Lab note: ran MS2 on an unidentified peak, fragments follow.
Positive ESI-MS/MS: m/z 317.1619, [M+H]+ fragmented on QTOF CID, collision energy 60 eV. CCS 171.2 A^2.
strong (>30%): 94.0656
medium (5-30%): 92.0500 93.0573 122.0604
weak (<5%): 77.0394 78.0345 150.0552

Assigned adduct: [M+H]+. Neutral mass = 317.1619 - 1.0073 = 316.1546 Da.
Mass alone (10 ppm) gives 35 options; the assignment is C16H20N4O3, error +3.4 ppm, RDBE 9.
The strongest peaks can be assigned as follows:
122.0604 C7H8NO+, loss of C9H13N3O2
94.0656 C6H8N+, loss of C10H13N3O3
93.0573 C6H7N+, loss of C10H14N3O3
92.0500 C6H6N+, loss of C10H15N3O3
78.0345 C5H4N+, loss of C11H17N3O3
Structural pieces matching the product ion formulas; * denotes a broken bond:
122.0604 *Cn1ccc(C)cc1=O
The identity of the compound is Cc1ccn(CC(=O)NC2CCOC2c2ccnn2C)c(=O)c1, formula C16H20N4O3.
